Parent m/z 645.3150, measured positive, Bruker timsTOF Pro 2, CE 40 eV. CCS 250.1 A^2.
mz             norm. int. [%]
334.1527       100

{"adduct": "[2M+Na]+", "formula": "C18H21N3O2"}
